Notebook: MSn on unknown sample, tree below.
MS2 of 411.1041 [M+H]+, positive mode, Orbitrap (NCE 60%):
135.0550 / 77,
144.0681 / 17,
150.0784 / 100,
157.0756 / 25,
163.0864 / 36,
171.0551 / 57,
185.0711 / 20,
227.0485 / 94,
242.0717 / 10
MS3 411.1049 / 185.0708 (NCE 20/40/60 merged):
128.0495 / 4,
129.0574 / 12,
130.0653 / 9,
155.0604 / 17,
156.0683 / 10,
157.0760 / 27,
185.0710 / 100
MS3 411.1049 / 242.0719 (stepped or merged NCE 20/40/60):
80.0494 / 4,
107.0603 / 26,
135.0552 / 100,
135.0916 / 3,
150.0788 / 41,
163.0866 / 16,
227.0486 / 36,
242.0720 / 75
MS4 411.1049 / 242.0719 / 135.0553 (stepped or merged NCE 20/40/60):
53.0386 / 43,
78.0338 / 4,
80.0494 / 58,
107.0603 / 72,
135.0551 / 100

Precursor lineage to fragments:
C18H23N2O5S2+, minus C8H9O2S gives C10H14N2O3S+, minus C3H7O2S gives C7H7N2O+
{"formula": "C18H22N2O5S2", "smiles": "COc1ccc(N2CCCS2(=O)=O)cc1NS(=O)(=O)c1ccc(C)cc1C"}
